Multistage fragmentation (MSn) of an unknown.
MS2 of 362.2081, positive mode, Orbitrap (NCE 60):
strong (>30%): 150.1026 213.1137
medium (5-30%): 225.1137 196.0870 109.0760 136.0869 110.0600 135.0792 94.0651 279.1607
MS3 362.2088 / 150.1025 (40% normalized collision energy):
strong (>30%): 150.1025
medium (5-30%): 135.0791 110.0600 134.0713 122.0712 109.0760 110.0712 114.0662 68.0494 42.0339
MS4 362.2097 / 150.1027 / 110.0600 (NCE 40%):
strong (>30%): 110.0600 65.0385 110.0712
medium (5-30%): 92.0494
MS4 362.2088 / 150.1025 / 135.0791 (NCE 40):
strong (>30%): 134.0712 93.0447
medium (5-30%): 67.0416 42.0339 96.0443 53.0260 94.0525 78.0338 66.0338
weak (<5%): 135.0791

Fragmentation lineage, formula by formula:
C20H24N7+, minus C12H12N4 gives C8H12N3+, minus CH3 gives C7H9N3+
adduct	[M+H]+
formula	C20H23N7
smiles	Cc1nc(C2CCCN(c3nc(-c4cccnc4)nc4c3CCC4)C2)n[nH]1
